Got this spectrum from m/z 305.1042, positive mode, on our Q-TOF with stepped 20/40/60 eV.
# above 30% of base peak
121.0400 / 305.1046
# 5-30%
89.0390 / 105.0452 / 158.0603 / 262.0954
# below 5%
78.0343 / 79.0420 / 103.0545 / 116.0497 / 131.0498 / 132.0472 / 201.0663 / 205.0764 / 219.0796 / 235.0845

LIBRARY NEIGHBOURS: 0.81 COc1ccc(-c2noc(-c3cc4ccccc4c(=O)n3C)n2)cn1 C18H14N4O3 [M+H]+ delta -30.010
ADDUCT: [M+H]+
FORMULA: C17H12N4O2
FRAGMENTS: 158.0603 C10H8NO+
SMILES: Cn1c(-c2nc(-c3cccnc3)no2)cc2ccccc2c1=O
